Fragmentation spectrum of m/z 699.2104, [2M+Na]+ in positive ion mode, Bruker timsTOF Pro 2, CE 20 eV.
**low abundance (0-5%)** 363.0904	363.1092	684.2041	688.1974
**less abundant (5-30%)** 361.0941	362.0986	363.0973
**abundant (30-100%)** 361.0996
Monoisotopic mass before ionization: 338.1100. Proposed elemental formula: C16H19FN2O3S.
